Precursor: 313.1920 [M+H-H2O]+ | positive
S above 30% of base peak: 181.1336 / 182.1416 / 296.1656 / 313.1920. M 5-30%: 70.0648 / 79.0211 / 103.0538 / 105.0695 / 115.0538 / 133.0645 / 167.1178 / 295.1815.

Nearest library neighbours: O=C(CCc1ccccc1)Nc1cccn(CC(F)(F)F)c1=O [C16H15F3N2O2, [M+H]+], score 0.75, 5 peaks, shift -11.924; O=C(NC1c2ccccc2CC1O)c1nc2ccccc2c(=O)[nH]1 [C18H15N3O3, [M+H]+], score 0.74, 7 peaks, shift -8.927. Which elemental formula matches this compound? C19H26N2O3. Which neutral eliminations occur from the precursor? H3N (ammonia) to 296.1656. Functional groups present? amide, alcohol, primary amine, benzene ring. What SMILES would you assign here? CC1(C)C2OCCCC2C1(N)C(=O)NC1c2ccccc2CC1O. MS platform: Orbitrap ID-X. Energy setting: merged NCE 20/30/60.
